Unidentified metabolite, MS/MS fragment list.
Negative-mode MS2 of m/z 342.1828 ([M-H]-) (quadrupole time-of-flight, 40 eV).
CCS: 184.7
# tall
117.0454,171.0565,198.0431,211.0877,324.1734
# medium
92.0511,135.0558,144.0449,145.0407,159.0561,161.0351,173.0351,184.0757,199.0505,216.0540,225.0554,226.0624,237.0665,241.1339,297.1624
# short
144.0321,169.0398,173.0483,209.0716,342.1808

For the [M-H]- case the neutral comes to 342.1828 + 1.0073 = 343.1901 Da.
10 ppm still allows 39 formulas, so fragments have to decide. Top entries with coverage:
C12H25N9OS -0.6 ppm, 78%
C19H25N3O3 +1.4 ppm, 98%
C17H30NO4P -3.4 ppm, 67%
C15H29F3NO2P +3.7 ppm, 72%
C15H21N9O +9.2 ppm, 68%
Scoring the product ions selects C19H25N3O3 (mass error +1.4 ppm, RDBE 9).
Observed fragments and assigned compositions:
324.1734 C19H22N3O2-, loss of water (H2O)
211.0877 C13H11N2O-, loss of C6H13NO2
198.0431 C11H6N2O2-, loss of C8H18NO
173.0351 C9H5N2O2-, loss of C10H19NO
171.0565 C10H7N2O-, loss of C9H17NO2
117.0454 C7H5N2-, loss of C12H19NO3
92.0511 C6H6N-, loss of C13H18N2O3
Cleaved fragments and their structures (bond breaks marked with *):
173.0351 *C1NC(=O)c2ccccc2NC1=O
92.0511 *Nc1ccccc1*
The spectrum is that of N-cyclopropyl-2-[(3S)-2,5-dioxo-2,3,4,5-tetrahydro-1H-1,4-benzodiazepin-3-yl]-N-(pentan-3-yl)acetamide, C19H25N3O3, SMILES CCC(CC)N(C(=O)CC1NC(=O)c2ccccc2NC1=O)C1CC1.
